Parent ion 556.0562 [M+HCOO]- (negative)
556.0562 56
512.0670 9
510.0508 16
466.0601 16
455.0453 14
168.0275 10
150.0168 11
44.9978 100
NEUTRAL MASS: 511.0592
CANDIDATE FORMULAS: C19H11F5N7O3P (-0.2 ppm), C19H18ClF4N3O5S (-2.3 ppm), C15H24Cl2FN3O9S (-2.8 ppm); 275 CHNOPSFCl formulas within 5 ppm
FORMULA: C19H18ClF4N3O5S
PRECURSOR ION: C20H19ClF4N3O7S-
FRAGMENTS: 512.0670 C19H19ClF4N3O5S-, 510.0508 C19H17ClF4N3O5S-, 44.9978 CHO2-
NEUTRAL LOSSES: CO2 (carbon dioxide) to 512.0670; CH2O2 (formic acid from the adduct) to 510.0508
GROUPS: ester, amide, methoxy, thioether, benzene ring, pyrimidine, trifluoromethyl
SMILES: COC(=O)CCNC(=O)C(C)Sc1cc(-n2c(=O)cc(C(F)(F)F)n(C)c2=O)c(F)cc1Cl
NAME: Tiafenacil
INSTRUMENT: Orbitrap ID-X
COLLISION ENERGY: 15% (normalized)
